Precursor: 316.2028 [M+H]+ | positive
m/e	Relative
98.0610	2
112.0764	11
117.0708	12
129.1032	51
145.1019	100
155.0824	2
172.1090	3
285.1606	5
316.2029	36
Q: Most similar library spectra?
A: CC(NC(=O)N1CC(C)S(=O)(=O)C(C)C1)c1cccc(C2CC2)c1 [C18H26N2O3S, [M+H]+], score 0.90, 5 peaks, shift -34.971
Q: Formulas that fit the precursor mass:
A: C10H27ClFN7O (+1.8 ppm), C16H30NO3P (-2.6 ppm), C18H25N3O2 (+2.7 ppm); 18 CHNOPSFCl formulas within 10 ppm
Q: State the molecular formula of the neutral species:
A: C18H25N3O2
Q: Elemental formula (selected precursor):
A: C18H26N3O2+
Q: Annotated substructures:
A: lactam, urea, benzene ring
Q: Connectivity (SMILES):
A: CN1CC(NC(=O)NCc2ccc(C3CCC3)cc2)CCC1=O
Q: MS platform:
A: Bruker timsTOF Pro 2
Q: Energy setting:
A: 20 eV
Q: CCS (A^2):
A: 179.9
